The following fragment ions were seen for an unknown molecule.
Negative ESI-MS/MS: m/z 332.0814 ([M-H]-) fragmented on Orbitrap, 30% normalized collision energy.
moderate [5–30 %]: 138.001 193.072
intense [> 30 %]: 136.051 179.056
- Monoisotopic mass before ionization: 333.0896
- Composition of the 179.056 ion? C7H7N4O2-
- Chemical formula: C14H15N5O3S
- Deduced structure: Cn1c(=O)c2c(ncn2CC(=O)NCc2ccsc2)n(C)c1=O
